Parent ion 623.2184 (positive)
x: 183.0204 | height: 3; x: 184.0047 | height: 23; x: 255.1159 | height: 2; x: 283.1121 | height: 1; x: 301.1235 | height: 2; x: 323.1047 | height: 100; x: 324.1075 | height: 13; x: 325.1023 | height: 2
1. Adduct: [2M+Na]+
2. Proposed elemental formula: C13H20N2O4S
3. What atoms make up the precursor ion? C26H40N4NaO8S2+
4. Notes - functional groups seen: carboxylic acid, amide, lactam, thioether
5. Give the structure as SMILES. CC1CCC(NC(=O)CN2CSCC2=O)(C(=O)O)CC1
6. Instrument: Bruker timsTOF Pro 2
7. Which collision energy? 40 eV
8. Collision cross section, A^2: 235.1
